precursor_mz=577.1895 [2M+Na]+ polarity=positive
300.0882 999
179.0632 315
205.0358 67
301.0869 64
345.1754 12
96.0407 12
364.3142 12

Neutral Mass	277.0997
Formula	C12H15N5OS
Smiles	CCC(C)(NC(=O)Nc1cccnn1)c1nccs1
Instrument	Bruker timsTOF Pro 2
Collision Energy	stepped 20/40/60 eV
Ccs	231.4
